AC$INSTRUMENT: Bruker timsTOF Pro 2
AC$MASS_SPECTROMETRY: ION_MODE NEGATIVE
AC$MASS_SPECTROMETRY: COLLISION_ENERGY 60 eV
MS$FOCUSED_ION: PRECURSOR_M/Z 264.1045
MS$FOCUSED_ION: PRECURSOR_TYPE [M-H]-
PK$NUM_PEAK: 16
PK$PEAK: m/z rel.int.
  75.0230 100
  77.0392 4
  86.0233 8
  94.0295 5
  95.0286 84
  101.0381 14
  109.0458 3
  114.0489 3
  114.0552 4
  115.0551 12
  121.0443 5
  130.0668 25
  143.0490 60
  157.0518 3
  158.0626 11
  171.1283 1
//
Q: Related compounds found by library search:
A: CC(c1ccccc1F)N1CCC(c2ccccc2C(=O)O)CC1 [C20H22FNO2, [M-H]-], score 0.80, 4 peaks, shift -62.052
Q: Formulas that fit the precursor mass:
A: C14H16FNO3 (+1.3 ppm), C17H15NO2 (+5.6 ppm), C14H19NO2S (-7.1 ppm), C12H16ClN5 (+8.9 ppm); 17 CHNOPSFCl formulas within 10 ppm
Q: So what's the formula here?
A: C14H16FNO3
Q: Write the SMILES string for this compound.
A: O=C(O)CN(C(=O)CCc1ccccc1F)C1CC1
